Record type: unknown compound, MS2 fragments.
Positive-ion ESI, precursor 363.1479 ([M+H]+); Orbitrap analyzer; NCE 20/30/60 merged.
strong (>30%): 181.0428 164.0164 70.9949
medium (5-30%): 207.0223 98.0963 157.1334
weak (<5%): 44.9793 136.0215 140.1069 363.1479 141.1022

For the [M+H]+ case the neutral comes to 363.1479 - 1.0073 = 362.1406 Da.
Elemental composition C17H22N4O3S (-1.8 ppm, RDBE 9), picked from 49 formulas within 5 ppm.
Assigned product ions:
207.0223 C9H7N2O2S+, loss of C8H16N2O
181.0428 C8H9N2OS+, loss of C9H14N2O2
164.0164 C8H6NOS+, loss of C9H17N3O2
157.1334 C8H17N2O+, loss of C9H6N2O2S
98.0963 C6H12N+, loss of C11H11N3O3S
Final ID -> CC(=O)N1CCC(CNC(=O)NCc2csc(-c3ccco3)n2)CC1 | C17H22N4O3S
